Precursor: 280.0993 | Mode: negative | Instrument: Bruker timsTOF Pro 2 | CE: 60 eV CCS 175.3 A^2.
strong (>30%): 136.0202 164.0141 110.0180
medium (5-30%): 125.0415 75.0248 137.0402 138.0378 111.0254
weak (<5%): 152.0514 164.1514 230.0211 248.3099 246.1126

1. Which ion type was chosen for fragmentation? [M-H]-
2. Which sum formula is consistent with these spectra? C14H16FNO4
3. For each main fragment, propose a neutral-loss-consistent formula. 152.0514 C8H7FNO-, 125.0415 C7H6FO-, 111.0254 C6H4FO-, 110.0180 C6H3FO-
4. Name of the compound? 1-[1-(3-fluoro-4-methoxyphenyl)ethyl]-5-oxopyrrolidine-3-carboxylic acid
5. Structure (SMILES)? COc1ccc(C(C)N2CC(C(=O)O)CC2=O)cc1F
